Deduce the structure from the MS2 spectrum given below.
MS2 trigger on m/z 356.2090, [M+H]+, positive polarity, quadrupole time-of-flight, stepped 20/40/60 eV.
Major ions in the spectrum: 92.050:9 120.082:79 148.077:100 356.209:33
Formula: C19H25N5O2
Smiles: Cn1c(C2C(C3CC3)CCN2C(=O)CCCc2ccccn2)n[nH]c1=O
